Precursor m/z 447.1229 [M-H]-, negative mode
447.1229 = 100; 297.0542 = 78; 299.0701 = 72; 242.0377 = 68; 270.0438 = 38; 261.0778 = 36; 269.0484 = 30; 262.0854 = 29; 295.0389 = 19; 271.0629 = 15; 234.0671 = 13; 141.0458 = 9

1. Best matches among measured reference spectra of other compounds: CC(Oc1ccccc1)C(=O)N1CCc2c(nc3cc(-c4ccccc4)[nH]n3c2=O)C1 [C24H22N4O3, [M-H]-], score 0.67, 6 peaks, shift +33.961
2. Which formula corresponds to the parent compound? C24H21ClN4O3
3. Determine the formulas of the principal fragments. 299.0701 C15H12ClN4O-, 297.0542 C15H10ClN4O-, 295.0389 C15H8ClN4O-, 271.0629 C16H7N4O-, 270.0438 C14H9ClN3O-, 269.0484 C15H10ClN2O-, 261.0778 C15H9N4O-, 234.0671 C14H8N3O-
4. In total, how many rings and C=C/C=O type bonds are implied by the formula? 16
5. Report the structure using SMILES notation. COc1ccccc1CC(=O)N1CCc2c(nc3cc(-c4ccccc4Cl)[nH]n3c2=O)C1
6. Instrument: Orbitrap ID-X, MSn scans merged into one pseudo-MS2
7. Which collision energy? stepped or merged NCE 20/40/60
